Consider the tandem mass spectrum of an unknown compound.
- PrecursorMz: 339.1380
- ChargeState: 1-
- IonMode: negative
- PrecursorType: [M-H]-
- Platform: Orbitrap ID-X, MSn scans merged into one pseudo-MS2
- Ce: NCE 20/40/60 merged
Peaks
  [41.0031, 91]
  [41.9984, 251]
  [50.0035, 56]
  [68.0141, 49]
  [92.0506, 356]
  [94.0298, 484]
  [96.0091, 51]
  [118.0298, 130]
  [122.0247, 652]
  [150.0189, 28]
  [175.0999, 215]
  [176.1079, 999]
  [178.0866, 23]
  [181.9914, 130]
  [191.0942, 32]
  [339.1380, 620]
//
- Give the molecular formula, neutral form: C16H24N2O4S
- Name: 2,2-dimethyl-N-(4-{[(tetrahydro-2-furanylmethyl)amino]sulfonyl}phenyl)propanamide
- Structure, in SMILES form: CC(C)(C)C(=O)Nc1ccc(S(=O)(=O)NCC2CCCO2)cc1
